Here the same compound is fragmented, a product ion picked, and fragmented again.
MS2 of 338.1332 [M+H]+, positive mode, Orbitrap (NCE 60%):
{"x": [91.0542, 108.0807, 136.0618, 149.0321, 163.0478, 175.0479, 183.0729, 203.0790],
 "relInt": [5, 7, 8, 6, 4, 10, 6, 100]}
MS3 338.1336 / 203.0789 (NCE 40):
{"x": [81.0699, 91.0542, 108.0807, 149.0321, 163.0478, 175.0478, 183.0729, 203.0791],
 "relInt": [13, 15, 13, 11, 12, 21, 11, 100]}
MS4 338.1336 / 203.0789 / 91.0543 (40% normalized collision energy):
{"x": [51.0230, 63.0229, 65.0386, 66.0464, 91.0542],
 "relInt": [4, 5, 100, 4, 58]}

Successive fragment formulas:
C14H15F3N7+, minus C5H5N5 gives C9H10F3N2+
Question: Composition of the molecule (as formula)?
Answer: C14H14F3N7
Question: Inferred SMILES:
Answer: FC(F)(F)c1nc(CNc2ncnc3nc[nH]c23)c2n1CCCC2
Question: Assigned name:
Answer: N-{[3-(trifluoromethyl)-5H,6H,7H,8H-imidazo[1,5-a]pyridin-1-yl]methyl}-7H-purin-6-amine
